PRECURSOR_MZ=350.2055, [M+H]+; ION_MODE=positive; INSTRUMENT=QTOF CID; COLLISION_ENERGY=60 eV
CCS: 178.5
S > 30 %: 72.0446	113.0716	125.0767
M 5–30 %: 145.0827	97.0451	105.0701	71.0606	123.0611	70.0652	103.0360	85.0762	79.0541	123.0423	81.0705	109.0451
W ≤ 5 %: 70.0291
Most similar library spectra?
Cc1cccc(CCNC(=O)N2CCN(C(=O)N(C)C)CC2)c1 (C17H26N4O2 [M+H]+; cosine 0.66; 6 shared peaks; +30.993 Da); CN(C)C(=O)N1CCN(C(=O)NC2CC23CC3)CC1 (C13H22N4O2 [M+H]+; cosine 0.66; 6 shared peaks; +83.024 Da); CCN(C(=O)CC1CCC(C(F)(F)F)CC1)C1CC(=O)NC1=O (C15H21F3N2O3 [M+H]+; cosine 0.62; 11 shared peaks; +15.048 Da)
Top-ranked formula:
C16H26F3N3O2
What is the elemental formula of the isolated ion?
C16H27F3N3O2+
Lost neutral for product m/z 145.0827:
C8H16FN3O2
What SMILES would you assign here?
CN(C)C(=O)N1CCN(C(=O)CC2CCC(C(F)(F)F)CC2)CC1
